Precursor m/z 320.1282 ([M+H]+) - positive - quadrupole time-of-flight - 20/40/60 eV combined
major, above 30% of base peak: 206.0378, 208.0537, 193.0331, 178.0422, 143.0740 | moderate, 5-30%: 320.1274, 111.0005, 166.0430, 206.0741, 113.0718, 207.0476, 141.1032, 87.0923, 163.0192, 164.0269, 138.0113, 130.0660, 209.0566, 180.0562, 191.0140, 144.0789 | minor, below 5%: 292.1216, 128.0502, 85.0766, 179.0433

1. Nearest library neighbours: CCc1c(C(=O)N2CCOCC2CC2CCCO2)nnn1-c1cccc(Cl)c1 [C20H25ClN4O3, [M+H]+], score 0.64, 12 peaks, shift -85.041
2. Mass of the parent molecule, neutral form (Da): 319.1200
3. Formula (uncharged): C15H18ClN5O
4. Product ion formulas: 191.0140 C8H4ClN4+, 180.0562 C11H6N3+, 113.0718 C5H9N2O+, 111.0005 C6H4Cl+, 87.0923 C4H11N2+
5. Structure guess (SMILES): C1CN(C(=O)c2nnn(-c3cccc(Cl)c3)c2CC)CCN1
